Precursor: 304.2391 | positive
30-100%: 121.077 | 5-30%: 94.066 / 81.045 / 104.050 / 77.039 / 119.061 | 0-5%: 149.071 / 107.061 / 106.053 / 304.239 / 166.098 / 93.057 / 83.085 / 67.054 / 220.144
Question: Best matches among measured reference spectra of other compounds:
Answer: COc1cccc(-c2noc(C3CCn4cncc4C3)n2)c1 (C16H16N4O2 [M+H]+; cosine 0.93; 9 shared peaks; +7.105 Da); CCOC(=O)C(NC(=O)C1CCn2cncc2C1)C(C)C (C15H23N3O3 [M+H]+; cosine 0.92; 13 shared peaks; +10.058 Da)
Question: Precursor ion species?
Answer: [M+H]+
Question: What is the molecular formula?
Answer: C18H29N3O
Question: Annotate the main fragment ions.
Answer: 121.077 C7H9N2+, 119.061 C7H7N2+, 104.050 C7H6N+, 94.066 C6H8N+, 81.045 C4H5N2+
Question: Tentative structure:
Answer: CC(C)(CNC(=O)C1CCn2cncc2C1)C1CCCCC1
Question: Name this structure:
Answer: N-(2-cyclohexyl-2-methylpropyl)-5H,6H,7H,8H-imidazo[1,5-a]pyridine-7-carboxamide
Question: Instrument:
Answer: Bruker timsTOF Pro 2
Question: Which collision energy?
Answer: 60 eV
Question: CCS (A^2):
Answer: 183.7
